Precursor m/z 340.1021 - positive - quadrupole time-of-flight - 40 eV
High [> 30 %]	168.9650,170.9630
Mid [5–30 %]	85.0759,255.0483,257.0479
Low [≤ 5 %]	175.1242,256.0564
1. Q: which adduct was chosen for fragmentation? [M+H]+
2. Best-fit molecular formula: C15H22BrN3O
3. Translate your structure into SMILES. CCC(N)C(=O)N1CCN(Cc2ccc(Br)cc2)CC1
